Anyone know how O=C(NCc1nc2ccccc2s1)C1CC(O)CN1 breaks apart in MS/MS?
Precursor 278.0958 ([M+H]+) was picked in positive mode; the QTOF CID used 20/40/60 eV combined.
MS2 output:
68.050 7
86.061 67
104.050 3
136.022 5
148.023 71
163.034 6
165.049 100
260.086 4
278.097 34
CCS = 159.7
